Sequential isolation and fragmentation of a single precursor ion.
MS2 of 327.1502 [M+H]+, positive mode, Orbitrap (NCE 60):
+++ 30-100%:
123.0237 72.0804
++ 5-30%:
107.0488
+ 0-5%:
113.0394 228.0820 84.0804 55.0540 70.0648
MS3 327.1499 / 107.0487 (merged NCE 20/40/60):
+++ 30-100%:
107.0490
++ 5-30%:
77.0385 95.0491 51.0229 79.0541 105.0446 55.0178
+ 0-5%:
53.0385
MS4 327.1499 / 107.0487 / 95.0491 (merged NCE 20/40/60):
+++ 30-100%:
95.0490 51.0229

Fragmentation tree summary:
C19H20FN2O2+, minus C12H13FN2O gives C7H7O+, minus C gives C6H7O+
formula	C19H19FN2O2
smiles	C1CCCN1C(=O)Cc1ccc(NC(=O)c2cccc(F)c2)cc1
